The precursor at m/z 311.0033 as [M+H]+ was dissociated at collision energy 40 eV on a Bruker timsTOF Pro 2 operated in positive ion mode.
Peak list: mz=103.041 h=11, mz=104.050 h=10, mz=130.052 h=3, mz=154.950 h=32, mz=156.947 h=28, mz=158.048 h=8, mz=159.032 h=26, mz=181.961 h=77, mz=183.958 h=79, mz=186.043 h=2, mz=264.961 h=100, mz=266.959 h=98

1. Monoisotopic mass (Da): 309.9953
2. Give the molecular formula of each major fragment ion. 264.961 C10H6BrN2O2+, 158.048 C9H6N2O+, 154.950 C6H4Br+
3. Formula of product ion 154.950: C6H4Br+
4. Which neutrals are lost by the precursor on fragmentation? C2H6O (ethanol) to 264.961
5. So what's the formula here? C12H11BrN2O3
6. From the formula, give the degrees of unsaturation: 8
7. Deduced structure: c1cc(Br)ccc1-n1cc(O)c(C(=O)OCC)n1
